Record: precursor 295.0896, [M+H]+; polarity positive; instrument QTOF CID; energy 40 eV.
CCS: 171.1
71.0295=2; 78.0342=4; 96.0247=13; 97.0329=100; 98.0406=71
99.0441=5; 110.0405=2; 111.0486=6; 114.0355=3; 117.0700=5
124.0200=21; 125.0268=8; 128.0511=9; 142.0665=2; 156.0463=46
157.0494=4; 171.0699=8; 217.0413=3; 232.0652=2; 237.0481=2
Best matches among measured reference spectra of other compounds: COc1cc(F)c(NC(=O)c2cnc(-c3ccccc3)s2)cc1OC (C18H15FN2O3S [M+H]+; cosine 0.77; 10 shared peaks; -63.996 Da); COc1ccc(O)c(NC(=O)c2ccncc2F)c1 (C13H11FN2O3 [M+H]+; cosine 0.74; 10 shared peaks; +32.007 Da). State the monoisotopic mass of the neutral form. 294.0816. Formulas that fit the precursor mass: C14H12F2N2O3 (+2.5 ppm), C13H17ClF2O3 (-3.8 ppm), C10H11FN8S (+4.0 ppm), C14H15FN2O2S (-5.1 ppm), C12H9F3N6 (-6.0 ppm); 51 CHNOPSFCl formulas within 10 ppm. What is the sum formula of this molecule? C14H12F2N2O3. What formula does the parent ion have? C14H13F2N2O3+. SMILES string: Fc1cnccc1C(=O)Nc1cc(F)c(OC)cc1OC.
